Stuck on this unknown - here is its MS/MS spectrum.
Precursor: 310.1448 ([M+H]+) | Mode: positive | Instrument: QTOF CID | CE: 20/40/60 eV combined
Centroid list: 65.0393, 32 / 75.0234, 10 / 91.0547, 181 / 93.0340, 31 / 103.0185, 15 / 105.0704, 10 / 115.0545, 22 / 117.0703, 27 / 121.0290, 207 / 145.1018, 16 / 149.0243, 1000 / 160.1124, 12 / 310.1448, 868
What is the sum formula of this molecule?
C19H19NO3
What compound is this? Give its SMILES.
O=C(O)c1ccc(C(=O)N2CCCC(c3ccccc3)C2)cc1
